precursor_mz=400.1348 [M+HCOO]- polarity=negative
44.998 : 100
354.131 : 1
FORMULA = C16H22FN3O3S
SMILES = O=C(NC1CCC1)N1CCCN(S(=O)(=O)c2ccc(F)cc2)CC1
INSTRUMENT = Orbitrap ID-X
COLLISION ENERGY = NCE 15
